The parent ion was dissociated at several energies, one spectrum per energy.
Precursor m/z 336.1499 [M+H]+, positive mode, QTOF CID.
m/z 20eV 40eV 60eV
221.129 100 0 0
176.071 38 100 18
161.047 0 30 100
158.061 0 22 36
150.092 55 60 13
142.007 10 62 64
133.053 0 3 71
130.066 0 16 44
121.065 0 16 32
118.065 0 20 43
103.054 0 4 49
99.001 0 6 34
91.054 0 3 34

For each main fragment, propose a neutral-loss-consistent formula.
221.129 C12H17N2O2+; 176.071 C10H10NO2+; 158.061 C10H8NO+; 150.092 C9H12NO+; 142.007 C4H4N3OS+; 130.066 C9H8N+; 121.065 C8H9O+; 118.065 C8H8N+
Deduce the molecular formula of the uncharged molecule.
C15H21N5O2S
Which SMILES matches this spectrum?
COc1ccccc1C(CNC(=O)Nc1nnc(C)s1)N(C)C
